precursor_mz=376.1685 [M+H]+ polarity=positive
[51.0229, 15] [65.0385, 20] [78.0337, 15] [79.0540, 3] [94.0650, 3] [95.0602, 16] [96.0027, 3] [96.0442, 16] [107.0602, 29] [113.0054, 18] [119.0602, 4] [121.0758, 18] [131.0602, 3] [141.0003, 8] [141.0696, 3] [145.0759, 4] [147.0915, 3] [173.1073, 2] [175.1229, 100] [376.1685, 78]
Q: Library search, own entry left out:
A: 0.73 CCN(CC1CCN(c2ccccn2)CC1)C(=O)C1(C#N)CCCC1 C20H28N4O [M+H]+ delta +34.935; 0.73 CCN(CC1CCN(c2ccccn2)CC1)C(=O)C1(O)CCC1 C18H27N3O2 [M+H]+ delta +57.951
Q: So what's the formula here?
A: C19H25N3O3S
Q: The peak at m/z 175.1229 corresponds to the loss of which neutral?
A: C8H11NO3S
Q: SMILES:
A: CCOc1ccccc1S(=O)(=O)NCC1CCN(c2ccccn2)CC1
Q: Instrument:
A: Orbitrap ID-X, MSn scans merged into one pseudo-MS2
Q: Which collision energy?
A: stepped or merged NCE 20/40/45/60
